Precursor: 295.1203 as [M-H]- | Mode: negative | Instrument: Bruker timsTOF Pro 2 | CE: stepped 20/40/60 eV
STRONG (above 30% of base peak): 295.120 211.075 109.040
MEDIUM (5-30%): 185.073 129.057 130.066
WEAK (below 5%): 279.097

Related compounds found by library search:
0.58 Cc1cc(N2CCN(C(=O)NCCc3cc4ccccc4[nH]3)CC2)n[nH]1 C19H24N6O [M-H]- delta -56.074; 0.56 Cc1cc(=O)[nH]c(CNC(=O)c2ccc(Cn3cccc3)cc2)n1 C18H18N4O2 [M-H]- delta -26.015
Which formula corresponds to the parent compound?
C16H16N4O2
In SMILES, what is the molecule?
Cc1ccc2cc(C(=O)NCc3nnc(C4CC4)o3)[nH]c2c1
